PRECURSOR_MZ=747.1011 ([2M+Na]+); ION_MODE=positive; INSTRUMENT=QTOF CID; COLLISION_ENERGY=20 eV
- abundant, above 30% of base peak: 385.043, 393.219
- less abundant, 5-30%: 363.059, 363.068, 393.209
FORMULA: C14H13F3N2O4S
